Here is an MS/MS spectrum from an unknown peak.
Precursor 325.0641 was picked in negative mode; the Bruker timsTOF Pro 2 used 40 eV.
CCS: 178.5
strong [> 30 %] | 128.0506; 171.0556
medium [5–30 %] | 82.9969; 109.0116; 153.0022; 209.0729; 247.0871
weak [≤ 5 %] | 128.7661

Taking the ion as [M-H]-, the neutral mass is 325.0641 + 1.0073 = 326.0714 Da.
90 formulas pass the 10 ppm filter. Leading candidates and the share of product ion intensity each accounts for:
C11H15N6O2PS -0.3 ppm, 100%
C12H15ClN6OS -0.9 ppm, 100%
C10H11FN8O2S +1.2 ppm, 100%
C17H14N2O3S -3.5 ppm, 100%
C8H16FN6O3PS -3.8 ppm, 100%
Tied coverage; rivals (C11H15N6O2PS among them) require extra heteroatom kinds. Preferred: C17H14N2O3S, -3.5 ppm, RDBE 12.
Interpreting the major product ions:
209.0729 C13H9N2O-, loss of C4H4O2S
171.0556 C10H7N2O-, loss of C7H6O2S
128.0506 C9H6N-, loss of C8H7NO3S
109.0116 C6H5S-, loss of C11H8N2O3
82.9969 C4H3S-, loss of C13H10N2O3
The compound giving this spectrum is 3-[(isoquinolin-4-yl)formamido]-3-(thiophen-2-yl)propanoic acid, C17H14N2O3S, SMILES O=C(O)CC(NC(=O)c1cncc2ccccc12)c1cccs1.
